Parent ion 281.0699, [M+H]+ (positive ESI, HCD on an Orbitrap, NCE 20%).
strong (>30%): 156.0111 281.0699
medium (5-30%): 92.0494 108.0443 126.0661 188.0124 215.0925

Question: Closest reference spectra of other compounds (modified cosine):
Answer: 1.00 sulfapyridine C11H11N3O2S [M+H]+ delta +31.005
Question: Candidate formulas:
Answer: C11H12N4O3S (-1.4 ppm), C8H10F2N4O5 (+2.5 ppm), C6H15F2N2O6P (-3.4 ppm), C19H8N2O (-3.7 ppm), C11H15ClF2N2S (+4.9 ppm); 24 CHNOPSFCl formulas within 5 ppm
Question: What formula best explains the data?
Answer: C11H12N4O3S
Question: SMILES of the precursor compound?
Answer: COc1cc(NS(=O)(=O)c2ccc(N)cc2)ncn1
Question: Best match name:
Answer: sulfamonomethoxine
